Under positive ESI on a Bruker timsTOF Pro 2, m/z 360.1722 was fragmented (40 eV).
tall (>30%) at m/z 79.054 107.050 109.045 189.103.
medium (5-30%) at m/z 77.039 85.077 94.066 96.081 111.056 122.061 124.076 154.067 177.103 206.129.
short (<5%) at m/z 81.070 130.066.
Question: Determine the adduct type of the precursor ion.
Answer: [M+H]+
Question: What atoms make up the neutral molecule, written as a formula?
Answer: C19H22FN3O3
Question: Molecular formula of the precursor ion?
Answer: C19H23FN3O3+
Question: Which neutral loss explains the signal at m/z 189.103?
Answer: C8H10FNO2
Question: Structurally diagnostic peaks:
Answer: 109.045 = fluorobenzyl; 77.039 = phenyl
Question: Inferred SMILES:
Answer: O=C(Cc1ccccc1F)NCC1CC(c2nc(C3CC3)no2)CC1O
Question: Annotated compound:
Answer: N-{[(1R,2R,4S)-4-(3-cyclopropyl-1,2,4-oxadiazol-5-yl)-2-hydroxycyclopentyl]methyl}-2-(2-fluorophenyl)acetamide
